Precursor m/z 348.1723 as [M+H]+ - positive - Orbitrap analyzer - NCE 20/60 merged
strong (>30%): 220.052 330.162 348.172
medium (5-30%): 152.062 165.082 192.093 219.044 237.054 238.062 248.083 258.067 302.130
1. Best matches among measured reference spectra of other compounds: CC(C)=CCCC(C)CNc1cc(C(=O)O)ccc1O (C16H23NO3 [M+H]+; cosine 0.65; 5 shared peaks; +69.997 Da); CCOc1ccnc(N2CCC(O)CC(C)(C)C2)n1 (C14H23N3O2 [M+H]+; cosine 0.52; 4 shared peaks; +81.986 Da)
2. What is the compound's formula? C18H22FN3O3
3. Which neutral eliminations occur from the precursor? H2O (water) to 330.162
4. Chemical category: Quinolines and derivatives / Quinoline carboxylic acids
5. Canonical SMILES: n1(CC)cc(C(=O)O)c(=O)c2c(N)c(F)c(NC3CCCCC3)cc21
